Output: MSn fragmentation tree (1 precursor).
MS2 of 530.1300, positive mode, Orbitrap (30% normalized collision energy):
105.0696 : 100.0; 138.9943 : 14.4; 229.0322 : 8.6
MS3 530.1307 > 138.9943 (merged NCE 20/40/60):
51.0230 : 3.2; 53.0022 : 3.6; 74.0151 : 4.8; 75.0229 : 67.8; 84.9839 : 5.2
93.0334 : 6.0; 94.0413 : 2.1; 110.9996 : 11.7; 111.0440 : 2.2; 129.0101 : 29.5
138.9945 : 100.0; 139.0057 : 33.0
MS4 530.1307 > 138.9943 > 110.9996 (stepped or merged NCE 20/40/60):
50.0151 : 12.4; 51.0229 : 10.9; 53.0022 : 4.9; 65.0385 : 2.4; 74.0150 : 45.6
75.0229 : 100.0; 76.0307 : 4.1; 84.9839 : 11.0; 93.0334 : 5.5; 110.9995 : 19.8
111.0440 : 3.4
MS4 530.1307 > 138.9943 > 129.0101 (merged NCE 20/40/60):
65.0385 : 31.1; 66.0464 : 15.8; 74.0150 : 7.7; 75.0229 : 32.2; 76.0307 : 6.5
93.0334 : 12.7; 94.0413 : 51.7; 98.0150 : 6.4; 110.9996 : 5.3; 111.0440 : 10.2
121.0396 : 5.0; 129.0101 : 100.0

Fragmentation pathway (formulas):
C29H25ClN3O3S+ -(C22H21N3O2S)-> C7H4ClO+ -(CO)-> C6H4Cl+
ADDUCT	[M+H]+
FORMULA	C29H24ClN3O3S
SMILES	c1cc(C)ccc1CN(Cc1ccc(-c2ccccc2S(=O)(=O)NC#N)cc1)C(=O)c1ccccc1Cl
